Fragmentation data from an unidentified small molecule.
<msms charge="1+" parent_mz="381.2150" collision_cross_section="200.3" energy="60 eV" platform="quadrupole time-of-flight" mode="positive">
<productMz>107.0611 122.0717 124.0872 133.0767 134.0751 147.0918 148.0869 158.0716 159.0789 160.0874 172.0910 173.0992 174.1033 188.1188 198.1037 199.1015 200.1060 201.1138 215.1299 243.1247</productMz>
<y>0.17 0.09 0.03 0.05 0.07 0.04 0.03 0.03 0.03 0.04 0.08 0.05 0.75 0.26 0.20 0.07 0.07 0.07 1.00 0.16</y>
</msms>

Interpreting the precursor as [M+H]+ gives M = 381.2150 - 1.0073, i.e. 380.2077 Da.
Note: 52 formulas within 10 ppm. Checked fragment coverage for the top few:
C19H24N8O +1.1 ppm, 100%
C16H25FN8O2 -1.9 ppm, 100%
C17H29N6O2P -3.3 ppm, 100%
C23H28N2O3 -6.0 ppm, 95%
C16H28N8OS -7.8 ppm, 100%
Rather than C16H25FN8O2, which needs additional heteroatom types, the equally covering C19H24N8O is selected (+1.1 ppm, RDBE 12).
With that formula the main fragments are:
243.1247 C13H15N4O+, loss of C6H10N4
215.1299 C12H15N4+, loss of C7H10N4O
201.1138 C11H13N4+, loss of C8H12N4O
198.1037 C12H12N3+, loss of C7H13N5O
188.1188 C11H14N3+, loss of C8H11N5O
174.1033 C10H12N3+, loss of C9H13N5O
122.0717 C6H8N3+, loss of C13H17N5O
107.0611 C6H7N2+, loss of C13H18N6O
Substructure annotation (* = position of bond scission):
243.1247 *C(=O)Cc1c(C)nn(-c2nc(C)cc(C)n2)c1C
215.1299 *Cc1c(C)nn(-c2nc(C)cc(C)n2)c1C
201.1138 *c1c(C)nn(-c2nc(C)cc(C)n2)c1C
122.0717 *C1(c2nnc[nH]2)CCC1
Solution: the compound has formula C19H24N8O and SMILES Cc1cc(C)nc(-n2nc(C)c(CC(=O)NC3(c4nnc[nH]4)CCC3)c2C)n1.
